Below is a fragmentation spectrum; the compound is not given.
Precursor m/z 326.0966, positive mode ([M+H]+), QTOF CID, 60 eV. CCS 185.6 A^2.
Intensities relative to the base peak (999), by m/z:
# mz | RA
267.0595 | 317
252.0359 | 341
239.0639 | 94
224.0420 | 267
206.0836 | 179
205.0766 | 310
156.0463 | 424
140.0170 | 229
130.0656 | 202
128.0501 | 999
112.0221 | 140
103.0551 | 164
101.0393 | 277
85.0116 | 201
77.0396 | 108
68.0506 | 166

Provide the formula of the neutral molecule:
C17H15N3O2S
Chemical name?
N-methyl-4-(2-{5-methyl-4-oxo-1H,4H-thieno[2,3-d]pyrimidin-2-yl}ethenyl)benzamide
Translate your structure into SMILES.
CNC(=O)c1ccc(C=Cc2nc(=O)c3c(C)csc3[nH]2)cc1
